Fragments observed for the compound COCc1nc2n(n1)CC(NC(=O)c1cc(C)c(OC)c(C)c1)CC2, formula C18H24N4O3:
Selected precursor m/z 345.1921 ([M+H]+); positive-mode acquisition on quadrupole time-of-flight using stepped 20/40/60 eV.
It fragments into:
over 30%	134.072	163.076	313.166	345.193
5 to 30%	105.071
up to 5%	77.040	79.055	91.055	103.055	296.140
